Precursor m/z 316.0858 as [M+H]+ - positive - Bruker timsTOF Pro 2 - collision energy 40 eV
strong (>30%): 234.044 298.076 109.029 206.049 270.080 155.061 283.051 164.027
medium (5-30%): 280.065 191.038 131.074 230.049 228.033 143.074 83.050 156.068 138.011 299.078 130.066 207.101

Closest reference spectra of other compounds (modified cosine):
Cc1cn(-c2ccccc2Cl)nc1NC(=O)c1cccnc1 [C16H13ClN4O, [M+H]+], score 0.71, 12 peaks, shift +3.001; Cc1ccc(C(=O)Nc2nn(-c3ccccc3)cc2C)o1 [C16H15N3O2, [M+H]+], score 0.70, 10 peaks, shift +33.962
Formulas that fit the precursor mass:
C16H14ClN3O2 (+3.4 ppm), C22H9N3 (-3.6 ppm), C11H15Cl2N7 (+6.1 ppm); 54 CHNOPSFCl formulas within 10 ppm
Molecular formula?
C16H14ClN3O2
What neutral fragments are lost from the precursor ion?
H2O (water) to 298.076
Putative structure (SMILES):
Cc1cn(-c2ccc(Cl)cc2)nc1NC(=O)c1occc1C
Identify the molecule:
N-[1-(4-chlorophenyl)-4-methyl-1H-pyrazol-3-yl]-3-methylfuran-2-carboxamide
